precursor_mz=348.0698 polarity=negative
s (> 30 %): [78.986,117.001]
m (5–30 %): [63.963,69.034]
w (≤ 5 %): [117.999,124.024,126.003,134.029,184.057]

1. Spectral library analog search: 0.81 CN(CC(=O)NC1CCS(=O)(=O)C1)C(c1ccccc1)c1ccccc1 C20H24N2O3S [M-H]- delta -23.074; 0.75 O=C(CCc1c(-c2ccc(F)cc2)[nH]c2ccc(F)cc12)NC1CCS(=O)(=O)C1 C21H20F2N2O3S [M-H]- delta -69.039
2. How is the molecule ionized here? [M+HCOO]-
3. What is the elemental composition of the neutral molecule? C11H17N3O3S2
4. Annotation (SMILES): C1(NC(=O)NCCc2csc(C)n2)CCS(=O)(=O)C1
5. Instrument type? Bruker timsTOF Pro 2
6. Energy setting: 40 eV
7. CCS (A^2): 180.0
